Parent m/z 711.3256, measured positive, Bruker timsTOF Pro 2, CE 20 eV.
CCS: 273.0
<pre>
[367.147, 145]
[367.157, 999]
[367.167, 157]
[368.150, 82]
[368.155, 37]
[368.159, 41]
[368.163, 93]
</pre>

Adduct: [2M+Na]+
Neutral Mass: 344.1671
Formula: C18H24N4OS
Fragments: 367.157 C18H24N4NaOS+
